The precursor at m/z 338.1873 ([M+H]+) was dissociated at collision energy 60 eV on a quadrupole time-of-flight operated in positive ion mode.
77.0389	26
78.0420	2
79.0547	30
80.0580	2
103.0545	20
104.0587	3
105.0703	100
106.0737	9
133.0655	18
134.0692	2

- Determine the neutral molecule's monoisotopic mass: 337.1790
- Possible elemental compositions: C17H24FN3O3 (-0.4 ppm), C20H23N3O2 (+3.0 ppm), C12H27N5O4S (+4.9 ppm), C10H27N9S2 (-9.1 ppm); 29 CHNOPSFCl formulas within 10 ppm
- Predicted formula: C20H23N3O2
- Notable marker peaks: 77.0389 = phenyl
- SMILES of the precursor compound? c1(C(=O)Nc2cc(C(N)=O)ccc2N2CCCC2)cc(C)ccc1C
